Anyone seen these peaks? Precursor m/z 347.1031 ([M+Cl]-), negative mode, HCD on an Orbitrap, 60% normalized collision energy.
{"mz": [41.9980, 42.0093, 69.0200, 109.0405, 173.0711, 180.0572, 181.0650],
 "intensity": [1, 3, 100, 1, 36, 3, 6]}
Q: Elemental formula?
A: C15H16N6O2
Q: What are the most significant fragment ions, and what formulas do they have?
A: 69.0200 CHN4-
Q: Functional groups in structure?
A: amide, benzene ring, pyridine
Q: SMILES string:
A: Cc1cc(=O)[nH]c2cc(NC(=O)CCCn3cnnn3)ccc12
